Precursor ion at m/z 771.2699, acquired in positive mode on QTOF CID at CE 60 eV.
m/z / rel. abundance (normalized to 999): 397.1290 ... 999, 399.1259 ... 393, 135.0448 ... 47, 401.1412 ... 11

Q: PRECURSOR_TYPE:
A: [2M+Na]+
Q: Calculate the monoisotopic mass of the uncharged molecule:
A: 374.1397
Q: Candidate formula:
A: C20H23ClN2O3
Q: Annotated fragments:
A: 397.1290 C20H23ClN2NaO3+; 135.0448 C8H7O2+
Q: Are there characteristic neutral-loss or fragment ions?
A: 135.0448 = methylenedioxybenzyl or methoxybenzoyl
Q: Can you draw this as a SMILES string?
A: COc1ccc(C(=O)NC(C(=O)NCc2cccc(Cl)c2)C(C)C)cc1
Q: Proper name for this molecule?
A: (2S)-N-[(3-chlorophenyl)methyl]-2-[(4-methoxyphenyl)formamido]-3-methylbutanamide
